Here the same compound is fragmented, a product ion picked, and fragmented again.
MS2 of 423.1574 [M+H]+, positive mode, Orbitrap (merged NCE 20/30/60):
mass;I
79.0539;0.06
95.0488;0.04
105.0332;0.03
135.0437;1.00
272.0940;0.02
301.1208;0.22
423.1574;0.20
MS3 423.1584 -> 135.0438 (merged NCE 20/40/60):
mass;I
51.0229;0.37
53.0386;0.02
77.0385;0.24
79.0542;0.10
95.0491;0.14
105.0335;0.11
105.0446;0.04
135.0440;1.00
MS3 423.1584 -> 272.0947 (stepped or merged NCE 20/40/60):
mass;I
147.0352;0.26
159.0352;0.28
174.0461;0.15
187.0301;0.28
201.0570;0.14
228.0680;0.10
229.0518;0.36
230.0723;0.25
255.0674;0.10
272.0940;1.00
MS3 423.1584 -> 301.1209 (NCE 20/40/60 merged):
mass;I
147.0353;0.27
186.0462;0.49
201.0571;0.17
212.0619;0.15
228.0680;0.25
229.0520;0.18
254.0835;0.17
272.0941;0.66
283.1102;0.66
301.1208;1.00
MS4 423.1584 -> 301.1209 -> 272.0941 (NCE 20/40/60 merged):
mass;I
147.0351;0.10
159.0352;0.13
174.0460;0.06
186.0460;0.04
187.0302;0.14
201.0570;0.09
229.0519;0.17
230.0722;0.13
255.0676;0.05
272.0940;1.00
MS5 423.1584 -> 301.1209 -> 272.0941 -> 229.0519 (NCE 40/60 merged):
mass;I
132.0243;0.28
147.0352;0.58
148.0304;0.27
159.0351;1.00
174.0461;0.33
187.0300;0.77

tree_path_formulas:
C21H20FN6O3+ -(C13H13FN6O)-> C8H7O2+
C21H20FN6O3+ -(C8H9NO2)-> C13H11FN5O+
C21H20FN6O3+ -(C7H6O2)-> C14H14FN6O+ -(CH3N)-> C13H11FN5O+ -(C2H5N)-> C11H6FN4O+
formula: C21H19FN6O3
smiles: OCCNc1nc(NCc2ccc3c(c2)OCO3)nc2c1cnn2-c1ccc(F)cc1
